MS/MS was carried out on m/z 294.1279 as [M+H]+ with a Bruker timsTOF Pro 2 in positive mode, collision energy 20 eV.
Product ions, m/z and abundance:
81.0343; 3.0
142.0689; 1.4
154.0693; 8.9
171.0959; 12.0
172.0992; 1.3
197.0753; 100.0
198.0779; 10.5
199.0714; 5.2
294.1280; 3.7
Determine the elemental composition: C14H19N3O2S. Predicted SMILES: c1ccoc1CNC(=O)NCCc1nc(CC)c(C)s1.
